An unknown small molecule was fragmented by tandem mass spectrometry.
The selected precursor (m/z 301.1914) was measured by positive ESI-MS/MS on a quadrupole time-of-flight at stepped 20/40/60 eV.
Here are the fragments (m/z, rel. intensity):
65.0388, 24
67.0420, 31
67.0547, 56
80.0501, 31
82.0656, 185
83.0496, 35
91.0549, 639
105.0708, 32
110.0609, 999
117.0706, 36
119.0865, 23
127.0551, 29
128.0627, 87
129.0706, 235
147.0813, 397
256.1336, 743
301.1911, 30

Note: [M+H]+ assumed; M = 301.1914 - 1.0073 = 300.1841 Da.
My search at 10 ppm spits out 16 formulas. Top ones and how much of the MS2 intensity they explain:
C11H24N8S -1.1 ppm, 61%
C18H24N2O2 +1.2 ppm, 100%
C15H25FN2O3 -2.7 ppm, 78%
C13H25ClN6 +4.0 ppm, 60%
C11H21FN8O +6.3 ppm, 93%
In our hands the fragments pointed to C18H24N2O2: +1.2 ppm, RDBE 8.
Annotated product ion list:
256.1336 C16H18NO2+, loss of dimethylamine or ethylamine (C2H7N)
147.0813 C10H11O+, loss of C8H14N2O
129.0706 C10H9+, loss of C8H16N2O2
110.0609 C6H8NO+, loss of C12H17NO
91.0549 C7H7+, loss of C11H18N2O2; benzyl/tropylium
ID: CN(C)C(CNC(=O)CCCc1ccccc1)c1ccco1  FORMULA: C18H24N2O2
